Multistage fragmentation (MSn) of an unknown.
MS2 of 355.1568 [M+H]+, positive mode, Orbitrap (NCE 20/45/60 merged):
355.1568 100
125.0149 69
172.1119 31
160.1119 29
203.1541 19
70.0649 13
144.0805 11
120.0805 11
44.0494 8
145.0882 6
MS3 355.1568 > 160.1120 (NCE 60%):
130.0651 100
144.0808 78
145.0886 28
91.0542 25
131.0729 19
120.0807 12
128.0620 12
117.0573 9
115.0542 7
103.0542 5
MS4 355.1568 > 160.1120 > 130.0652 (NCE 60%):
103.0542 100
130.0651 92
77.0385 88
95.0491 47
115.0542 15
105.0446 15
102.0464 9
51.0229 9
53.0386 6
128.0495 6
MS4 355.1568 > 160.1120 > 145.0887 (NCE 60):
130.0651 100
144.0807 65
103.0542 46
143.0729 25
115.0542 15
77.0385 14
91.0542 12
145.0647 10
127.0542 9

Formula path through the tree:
C21H24ClN2O+ -(C10H10ClNO)-> C11H14N+ -(C2H6)-> C9H8N+
C21H24ClN2O+ -(C10H10ClNO)-> C11H14N+ -(CH3)-> C10H11N+
Q: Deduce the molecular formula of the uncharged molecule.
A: C21H23ClN2O
Q: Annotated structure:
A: Cc1ccc2c(c1)C1CN(C)CCC1N2C(=O)Cc1ccc(Cl)cc1
